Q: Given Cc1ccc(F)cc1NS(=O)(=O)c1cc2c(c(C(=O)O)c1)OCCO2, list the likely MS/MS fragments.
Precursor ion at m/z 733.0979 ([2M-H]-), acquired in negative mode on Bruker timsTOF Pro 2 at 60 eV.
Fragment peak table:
124.0567, 100 (C7H7FN-)
188.0182, 58 (C7H7FNO2S-)
197.9966, 3
198.0021, 2
322.0554, 35 (C15H13FNO4S-)
